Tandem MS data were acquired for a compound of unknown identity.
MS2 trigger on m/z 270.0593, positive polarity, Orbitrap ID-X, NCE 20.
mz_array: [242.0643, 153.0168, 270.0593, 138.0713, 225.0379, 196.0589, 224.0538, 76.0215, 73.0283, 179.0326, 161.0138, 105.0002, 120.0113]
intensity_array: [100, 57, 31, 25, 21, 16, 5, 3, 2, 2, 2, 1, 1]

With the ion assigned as [M+H]+, the free molecule has mass 270.0593 - 1.0073 = 269.0520.
14 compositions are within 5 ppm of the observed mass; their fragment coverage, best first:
C12H12FNO3S -0.6 ppm, 100%
C10H6F3N5O -1.6 ppm, 52%
C6H13FN5O2PS +3.2 ppm, 46%
C9H13F2NO4S -4.9 ppm, 15%
m/z 153.0168 is explained by C12H12FNO3S as C8H6FS+; no subformula of C10H6F3N5O matches it.
C12H12FNO3S was retained as the molecular formula: -0.6 ppm, RDBE 7, best fragment agreement.
MS2 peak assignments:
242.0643 C11H13FNO2S+, loss of carbon monoxide (CO)
225.0379 C11H10FO2S+, loss of formamide (or NH3 + CO) (CH3NO)
196.0589 C10H11FNS+, loss of C2H2O3
153.0168 C8H6FS+, loss of C4H7NO3
138.0713 C8H9FN+, loss of C4H4O3S
Possible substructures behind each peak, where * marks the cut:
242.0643 *NC(CSC(*)Cc1ccccc1F)C(=O)O
225.0379 *C(Cc1ccccc1F)SCC(*)C(=O)O
153.0168 *SC(*)Cc1ccccc1F
Candidate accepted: O=C(O)C1CSC(Cc2ccccc2F)C(=O)N1, C12H12FNO3S.
